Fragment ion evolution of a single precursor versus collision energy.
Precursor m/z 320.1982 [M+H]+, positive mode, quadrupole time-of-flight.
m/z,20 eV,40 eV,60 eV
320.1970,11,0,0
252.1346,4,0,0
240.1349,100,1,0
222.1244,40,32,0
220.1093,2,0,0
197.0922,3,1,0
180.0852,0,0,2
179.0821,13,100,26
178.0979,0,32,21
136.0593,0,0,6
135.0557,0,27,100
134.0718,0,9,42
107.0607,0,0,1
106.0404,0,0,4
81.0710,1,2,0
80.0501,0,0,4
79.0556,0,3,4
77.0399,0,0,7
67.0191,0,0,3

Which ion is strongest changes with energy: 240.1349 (C11H18N3O3+) at the low end, 135.0557 (C7H7N2O+) at the high end.
{"fragments": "240.1349 C11H18N3O3+, 222.1244 C11H16N3O2+, 179.0821 C9H11N2O2+, 178.0979 C9H12N3O+, 135.0557 C7H7N2O+, 134.0718 C7H8N3+", "formula": "C17H25N3O3", "smiles": "C1(C)OC(C)Cc2c(C(=O)N3CCOCCC34CCC4)n[nH]c21"}
